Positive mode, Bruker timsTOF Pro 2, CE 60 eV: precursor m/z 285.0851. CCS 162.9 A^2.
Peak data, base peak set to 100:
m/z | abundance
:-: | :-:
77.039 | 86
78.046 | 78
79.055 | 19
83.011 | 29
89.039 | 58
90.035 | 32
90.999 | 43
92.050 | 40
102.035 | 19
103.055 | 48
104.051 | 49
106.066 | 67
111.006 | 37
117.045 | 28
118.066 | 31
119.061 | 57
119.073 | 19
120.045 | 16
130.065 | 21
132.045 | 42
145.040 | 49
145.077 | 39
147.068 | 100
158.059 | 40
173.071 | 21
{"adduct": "[M+H]+", "formula": "C13H11F3N2O2", "smiles": "Cc1coc(-c2cccc(NC(=O)CC(F)(F)F)c2)n1"}
